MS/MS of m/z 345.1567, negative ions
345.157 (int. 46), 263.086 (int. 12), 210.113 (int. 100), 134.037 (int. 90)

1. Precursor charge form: [M-H]-
2. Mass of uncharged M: 346.1641
3. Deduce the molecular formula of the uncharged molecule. C17H22N4O4
4. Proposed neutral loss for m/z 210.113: C6H5N3O
5. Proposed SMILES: O=C(O)CCC1CCCN(C(=O)CCn2nc3ccccn3c2=O)C1
6. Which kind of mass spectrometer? Bruker timsTOF Pro 2
7. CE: 20/40/60 eV combined
8. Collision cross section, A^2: 187.5
